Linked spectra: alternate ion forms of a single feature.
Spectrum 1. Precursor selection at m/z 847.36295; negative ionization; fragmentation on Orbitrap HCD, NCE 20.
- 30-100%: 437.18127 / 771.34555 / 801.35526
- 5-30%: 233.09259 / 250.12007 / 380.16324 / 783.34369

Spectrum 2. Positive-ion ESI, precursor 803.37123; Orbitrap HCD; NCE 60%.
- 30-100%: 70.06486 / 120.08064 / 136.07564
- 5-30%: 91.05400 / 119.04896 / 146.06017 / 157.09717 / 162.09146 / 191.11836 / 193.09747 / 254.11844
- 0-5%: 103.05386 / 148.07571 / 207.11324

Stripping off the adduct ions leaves 802.3647 from 847.36295 as [M+HCOO]-; 802.3640 from 803.37123 as [M+H]+.
Q: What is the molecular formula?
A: C40H50N8O10
Q: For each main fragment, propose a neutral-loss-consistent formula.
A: from the [M+HCOO]- precursor, 801.35526 C40H49N8O10-; 783.34369 C40H47N8O9-; 771.34555 C39H47N8O9-; 250.12007 C12H16N3O3-; 233.09259 C12H13N2O3-
Q: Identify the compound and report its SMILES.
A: CC(NC(=O)C(N)Cc1ccc(O)cc1)C(=O)NC(Cc1ccccc1)C(=O)NCC(=O)NC(Cc1ccc(O)cc1)C(=O)N1CCCC1C(=O)NC(CO)C(N)=O
Q: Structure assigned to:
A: Dermorphin
Q: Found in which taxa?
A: Agalychnis callidryas
